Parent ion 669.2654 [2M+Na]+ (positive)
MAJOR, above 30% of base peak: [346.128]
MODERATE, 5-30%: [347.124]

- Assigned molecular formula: C16H21NO6
- MS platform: Bruker timsTOF Pro 2
- Energy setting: 40 eV
- Collision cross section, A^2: 252.1
